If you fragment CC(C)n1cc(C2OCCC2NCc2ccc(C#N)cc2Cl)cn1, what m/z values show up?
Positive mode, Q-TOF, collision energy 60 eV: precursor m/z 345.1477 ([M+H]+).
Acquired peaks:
| m/z | rel. int. | ion |
|---|---|---|
| 150.0115 | 100 | C8H5ClN+ |
| 123.0004 | 33 | C7H4Cl+ |
| 114.0347 | 10 | C8H4N+ |
| 122.0722 | 8 |  |
| 105.0454 | 6 | C6H5N2+ |
| 81.0454 | 5 | C4H5N2+ |
| 95.0614 | 4 | C5H7N2+ |
| 164.1195 | 2 |  |
Collision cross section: 180.1
